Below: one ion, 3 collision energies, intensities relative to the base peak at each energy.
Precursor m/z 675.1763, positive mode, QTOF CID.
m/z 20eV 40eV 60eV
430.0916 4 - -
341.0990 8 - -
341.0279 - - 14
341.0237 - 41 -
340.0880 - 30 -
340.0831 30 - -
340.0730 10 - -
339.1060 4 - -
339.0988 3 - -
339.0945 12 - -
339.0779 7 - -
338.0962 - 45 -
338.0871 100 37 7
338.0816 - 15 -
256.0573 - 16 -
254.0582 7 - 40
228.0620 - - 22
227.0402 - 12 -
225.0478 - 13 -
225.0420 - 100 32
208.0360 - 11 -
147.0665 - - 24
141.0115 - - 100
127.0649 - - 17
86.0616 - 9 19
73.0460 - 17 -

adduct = [2M+H]+
fragments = 254.0582 C12H13ClNO3+, 208.0360 C8H6N3O4+, 141.0115 C7H6ClO+, 86.0616 C4H8NO+
formula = C15H16ClN3O4
smiles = Cc1nnc(C2COCCN2C(=O)COc2cccc(Cl)c2)o1
